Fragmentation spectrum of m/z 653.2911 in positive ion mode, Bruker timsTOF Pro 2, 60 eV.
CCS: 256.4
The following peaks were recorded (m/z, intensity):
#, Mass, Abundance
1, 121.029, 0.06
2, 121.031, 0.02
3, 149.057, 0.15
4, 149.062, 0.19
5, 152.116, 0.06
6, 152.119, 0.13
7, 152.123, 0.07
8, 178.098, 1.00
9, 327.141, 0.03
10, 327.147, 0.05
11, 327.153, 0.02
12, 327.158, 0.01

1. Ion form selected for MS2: [2M+H]+
2. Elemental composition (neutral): C14H22N4O3S
3. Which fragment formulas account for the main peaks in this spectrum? 327.147 C14H23N4O3S+, 178.098 C9H12N3O+, 152.119 C8H14N3+
4. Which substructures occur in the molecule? sulfone; urea
5. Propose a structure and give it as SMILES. CC1(NC(=O)Nc2ccc(C(C)(C)C)nn2)CCS(=O)(=O)C1
6. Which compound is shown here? 1-(6-tert-butylpyridazin-3-yl)-3-(3-methyl-1,1-dioxo-1lambda6-thiolan-3-yl)urea
